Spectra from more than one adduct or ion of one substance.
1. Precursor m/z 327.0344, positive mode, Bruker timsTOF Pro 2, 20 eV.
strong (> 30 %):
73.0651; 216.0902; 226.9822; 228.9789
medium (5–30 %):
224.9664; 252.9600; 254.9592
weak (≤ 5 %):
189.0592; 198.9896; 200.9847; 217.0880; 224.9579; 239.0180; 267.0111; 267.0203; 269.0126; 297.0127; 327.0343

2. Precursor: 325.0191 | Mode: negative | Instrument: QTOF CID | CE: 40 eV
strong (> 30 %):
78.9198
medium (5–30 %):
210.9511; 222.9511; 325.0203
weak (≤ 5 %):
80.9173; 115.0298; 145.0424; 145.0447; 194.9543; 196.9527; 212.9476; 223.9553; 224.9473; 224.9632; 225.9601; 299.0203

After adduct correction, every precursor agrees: 326.0271 from 327.0344 as [M+H]+; 326.0264 from 325.0191 as [M-H]-.
formula: C13H15BrN2O3
fragments: from the [M-H]- precursor, 222.9511 C8H4BrN2O-; 210.9511 C7H4BrN2O-; 78.9198 Br-
name: 6-bromo-4-(2-methoxybutanoyl)-1,2,3,4-tetrahydroquinoxalin-2-one
smiles: CCC(OC)C(=O)N1CC(=O)Nc2ccc(Br)cc21
